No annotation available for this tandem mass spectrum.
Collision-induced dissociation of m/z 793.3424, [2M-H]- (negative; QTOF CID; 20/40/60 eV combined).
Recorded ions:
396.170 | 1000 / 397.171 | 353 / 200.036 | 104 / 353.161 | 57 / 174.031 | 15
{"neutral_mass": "397.1750", "precursor_ion": "C40H45N10O8-", "fragments": "353.161 C19H21N4O3-", "formula": "C20H23N5O4", "rdbe": "12", "groups": "lactam, benzene ring, imidazole", "smiles": "O=C1CCC(c2noc(-c3cccc4[nH]c(=O)[nH]c34)n2)CN1CC1CCOCC1"}
